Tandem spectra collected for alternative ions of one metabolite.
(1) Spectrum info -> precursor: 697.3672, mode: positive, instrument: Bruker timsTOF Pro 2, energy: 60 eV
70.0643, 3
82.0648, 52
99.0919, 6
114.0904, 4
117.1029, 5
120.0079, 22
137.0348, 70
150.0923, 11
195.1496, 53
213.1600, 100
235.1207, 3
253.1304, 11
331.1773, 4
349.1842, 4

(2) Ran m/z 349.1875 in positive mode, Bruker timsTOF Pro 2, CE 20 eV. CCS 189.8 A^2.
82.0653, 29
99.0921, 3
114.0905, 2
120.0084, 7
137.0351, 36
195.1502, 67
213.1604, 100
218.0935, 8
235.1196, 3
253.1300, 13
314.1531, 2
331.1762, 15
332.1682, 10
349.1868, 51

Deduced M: 348.1800 from 697.3672 as [2M+H]+, 348.1802 from 349.1875 as [M+H]+.
- Molecular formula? C17H24N4O4
- Product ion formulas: from the [2M+H]+ precursor, 213.1600 C11H21N2O2+; 195.1496 C11H19N2O+; 137.0348 C6H5N2O2+; 120.0079 C6H2NO2+; 82.0648 C5H8N+
- Connectivity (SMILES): NC(=O)c1cc(C(=O)N2CCC(NC(=O)C3CCCC3)C(O)C2)c[nH]1
